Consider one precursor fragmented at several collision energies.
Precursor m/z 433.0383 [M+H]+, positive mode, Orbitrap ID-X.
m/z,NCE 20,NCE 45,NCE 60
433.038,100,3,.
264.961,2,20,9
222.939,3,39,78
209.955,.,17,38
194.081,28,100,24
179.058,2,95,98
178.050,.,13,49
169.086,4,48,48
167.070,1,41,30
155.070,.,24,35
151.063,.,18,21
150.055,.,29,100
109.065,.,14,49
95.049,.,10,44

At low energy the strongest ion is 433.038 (C19H18BrN2O5+), but at high energy 150.055 (C8H8NO2+) outgrows it.
Question: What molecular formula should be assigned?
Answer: C19H17BrN2O5
Question: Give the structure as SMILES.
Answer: o1c(C(=O)NN=Cc2c(OC)cc(OC)cc2OC)cc2cc(Br)ccc12
